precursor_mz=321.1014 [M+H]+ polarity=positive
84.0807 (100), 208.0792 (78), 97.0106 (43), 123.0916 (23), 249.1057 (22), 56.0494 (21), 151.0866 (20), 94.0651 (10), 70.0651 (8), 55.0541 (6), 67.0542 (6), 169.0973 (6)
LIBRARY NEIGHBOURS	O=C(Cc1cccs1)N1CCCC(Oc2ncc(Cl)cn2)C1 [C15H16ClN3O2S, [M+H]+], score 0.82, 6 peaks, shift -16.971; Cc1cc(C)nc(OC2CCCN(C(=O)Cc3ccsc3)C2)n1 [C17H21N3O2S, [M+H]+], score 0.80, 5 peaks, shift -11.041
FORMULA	C14H16N4O3S
PRECURSOR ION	C14H17N4O3S+
SMILES	O=C(O)c1cn(C2CCCN(C(=O)Cc3ccsc3)C2)nn1
INSTRUMENT	Orbitrap ID-X, MSn scans merged into one pseudo-MS2
COLLISION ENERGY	NCE 15/20/40/60 merged
